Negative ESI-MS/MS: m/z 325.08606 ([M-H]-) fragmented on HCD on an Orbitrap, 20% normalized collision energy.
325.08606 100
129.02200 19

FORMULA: C17H15ClN4O
SMILES: Cc1nn(C)c(C(=O)NN=Cc2cccc3ccccc23)c1Cl
